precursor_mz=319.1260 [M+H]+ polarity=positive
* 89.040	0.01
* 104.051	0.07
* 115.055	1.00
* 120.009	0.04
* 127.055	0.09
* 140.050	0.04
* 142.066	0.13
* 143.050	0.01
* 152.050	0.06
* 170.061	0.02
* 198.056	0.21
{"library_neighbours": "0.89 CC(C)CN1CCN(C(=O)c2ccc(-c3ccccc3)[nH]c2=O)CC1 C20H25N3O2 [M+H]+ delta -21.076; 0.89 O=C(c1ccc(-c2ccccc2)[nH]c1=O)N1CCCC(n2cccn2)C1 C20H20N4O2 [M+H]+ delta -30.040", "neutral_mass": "318.1180", "formula": "C17H16F2N2O2", "smiles": "O=C(c1ccc(-c2ccccc2)[nH]c1=O)N(CC(F)F)C1CC1", "instrument": "Bruker timsTOF Pro 2", "collision_energy": "60 eV", "ccs": "171.1"}
